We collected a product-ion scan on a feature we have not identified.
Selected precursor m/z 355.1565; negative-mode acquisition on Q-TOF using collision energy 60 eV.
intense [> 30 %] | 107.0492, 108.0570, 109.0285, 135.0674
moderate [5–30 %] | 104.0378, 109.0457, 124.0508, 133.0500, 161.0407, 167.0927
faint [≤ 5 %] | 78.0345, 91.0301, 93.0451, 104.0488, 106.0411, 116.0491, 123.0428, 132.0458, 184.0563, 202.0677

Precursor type [M-H]-; M(neutral) = 355.1565 + 1.0073 = 356.1638 Da.
Taking C19H21FN4O2 from the 61 candidates at 10 ppm (-3.0 ppm error, RDBE 11).
Subformula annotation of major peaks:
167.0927 C7H11N4O-, loss of C12H9FO
161.0407 C10H6FO-, loss of C9H14N4O
135.0674 C6H7N4-, loss of C13H13FO2
133.0500 C6H5N4-, loss of C13H15FO2
124.0508 C5H6N3O-, loss of C14H14FNO
109.0457 C7H6F-, loss of C12H14N4O2
108.0570 C5H6N3-, loss of C14H14FNO2
107.0492 C7H7O-, loss of C12H13FN4O
104.0378 C6H4N2-, loss of C13H16FN2O2
Putative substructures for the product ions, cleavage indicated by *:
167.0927 *N1CC(OC)C(c2c[nH]nn2)C1
161.0407 *c1ccc(-c2ccc(F)cc2*)o1
135.0674 *C1CN(*)CC1c1c[nH]nn1
133.0500 *C1CN(*)CC1c1c[nH]nn1
Verdict: COC1CN(Cc2ccc(-c3ccc(F)cc3C)o2)CC1c1c[nH]nn1 (formula C19H21FN4O2).
Because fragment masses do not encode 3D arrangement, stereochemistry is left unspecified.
